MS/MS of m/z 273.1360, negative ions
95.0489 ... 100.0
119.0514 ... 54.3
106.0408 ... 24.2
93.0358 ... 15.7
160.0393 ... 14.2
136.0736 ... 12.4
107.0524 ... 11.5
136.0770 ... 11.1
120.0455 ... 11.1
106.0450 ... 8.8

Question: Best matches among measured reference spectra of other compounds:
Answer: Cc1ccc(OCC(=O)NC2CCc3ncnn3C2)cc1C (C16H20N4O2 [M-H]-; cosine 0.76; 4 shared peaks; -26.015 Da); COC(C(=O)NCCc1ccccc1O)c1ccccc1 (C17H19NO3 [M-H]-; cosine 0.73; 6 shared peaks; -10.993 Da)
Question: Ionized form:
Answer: [M-H]-
Question: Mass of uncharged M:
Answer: 274.1430
Question: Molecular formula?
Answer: C14H18N4O2
Question: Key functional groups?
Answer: phenol, urea, benzene ring, pyrazole
Question: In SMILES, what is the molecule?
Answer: Cc1cc(NC(=O)NCCc2ccc(O)cc2)nn1C
Question: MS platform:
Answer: Bruker timsTOF Pro 2
Question: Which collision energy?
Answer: 60 eV
Question: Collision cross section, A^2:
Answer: 160.1
